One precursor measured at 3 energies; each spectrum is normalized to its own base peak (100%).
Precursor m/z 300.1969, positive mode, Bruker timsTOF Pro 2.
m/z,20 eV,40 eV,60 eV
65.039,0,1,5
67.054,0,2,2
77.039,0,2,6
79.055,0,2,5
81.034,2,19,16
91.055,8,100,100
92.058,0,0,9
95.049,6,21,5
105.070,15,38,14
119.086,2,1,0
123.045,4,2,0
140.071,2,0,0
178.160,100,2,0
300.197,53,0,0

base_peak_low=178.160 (C12H20N+); base_peak_high=91.055 (C7H7+)
ADDUCT	[M+H]+
FRAGMENTS	178.160 C12H20N+; 105.070 C8H9+; 95.049 C6H7O+; 91.055 C7H7+; 81.034 C5H5O+
FORMULA	C19H25NO2
SMILES	C(=O)(CCc1ccoc1)NCC(Cc1ccccc1)C(C)C
